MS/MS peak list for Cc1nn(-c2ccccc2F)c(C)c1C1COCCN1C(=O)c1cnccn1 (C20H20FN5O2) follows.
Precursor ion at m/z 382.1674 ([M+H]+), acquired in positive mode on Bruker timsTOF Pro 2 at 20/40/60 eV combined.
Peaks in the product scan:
79.0298  186, 106.0405  112 (C5H4N3+), 107.0243  129 (C5H3N2O+), 150.0669  263, 191.0987  112 (C11H12FN2+), 192.0773  286 (C9H10N3O2+), 233.1093  336 (C13H14FN2O+), 382.1684  999 (C20H21FN5O2+)
